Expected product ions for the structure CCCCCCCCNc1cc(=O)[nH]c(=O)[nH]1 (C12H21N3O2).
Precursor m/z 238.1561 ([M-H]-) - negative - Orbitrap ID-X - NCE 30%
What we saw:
Big peaks at m/z 41.998 [CNO-]; 238.155 [C12H20N3O2-].
Mid-size peaks at m/z 126.030 [C4H4N3O2-]; 153.139; 195.149.
